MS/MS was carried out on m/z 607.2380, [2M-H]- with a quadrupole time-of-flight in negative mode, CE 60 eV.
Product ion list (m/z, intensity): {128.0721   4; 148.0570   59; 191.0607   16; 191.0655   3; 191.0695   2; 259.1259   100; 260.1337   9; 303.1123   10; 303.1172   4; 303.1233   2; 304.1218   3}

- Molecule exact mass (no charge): 304.1223
- Formula: C16H17FN2O3
- Functional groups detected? carboxylic acid; amide; benzene ring; indole; pyrrolidine; aryl fluoride
- Elucidated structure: Cc1ccc(F)c2[nH]c(C(=O)N3CCC(C)(C(=O)O)C3)cc12
- Structure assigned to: 1-(7-fluoro-4-methyl-1H-indole-2-carbonyl)-3-methylpyrrolidine-3-carboxylic acid
